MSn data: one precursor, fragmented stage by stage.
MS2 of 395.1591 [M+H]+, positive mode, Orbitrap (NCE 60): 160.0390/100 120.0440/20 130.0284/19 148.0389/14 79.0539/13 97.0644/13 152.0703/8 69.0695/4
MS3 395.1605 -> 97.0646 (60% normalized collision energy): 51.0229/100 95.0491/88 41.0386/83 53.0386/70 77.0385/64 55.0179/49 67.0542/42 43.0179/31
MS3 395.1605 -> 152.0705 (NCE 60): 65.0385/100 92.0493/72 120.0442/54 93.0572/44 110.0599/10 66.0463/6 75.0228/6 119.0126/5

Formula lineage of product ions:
C22H23N2O5+ -(C16H14N2O4)-> C6H9O+
C22H23N2O5+ -(C14H13NO3)-> C8H10NO2+
What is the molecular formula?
C22H22N2O5
Structure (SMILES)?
COC(=O)c1ccc(NC(=O)CCCCCN2C(=O)c3ccccc3C2=O)cc1
Molecule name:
methyl 4-{[6-(1,3-dioxo-1,3-dihydro-2H-isoindol-2-yl)hexanoyl]amino}benzoate
